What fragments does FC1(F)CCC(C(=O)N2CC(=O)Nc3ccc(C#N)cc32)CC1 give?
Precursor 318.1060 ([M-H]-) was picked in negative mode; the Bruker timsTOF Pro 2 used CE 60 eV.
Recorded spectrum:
#m/z	I(rel)	Annotation
115.030	0.03	C7H3N2-
129.034	0.03
142.041	0.43	C8H4N3-
143.025	0.03	C8H3N2O-
157.028	0.09
158.036	0.05	C8H4N3O-
168.056	0.03	C10H6N3-
170.036	1.00	C9H4N3O-
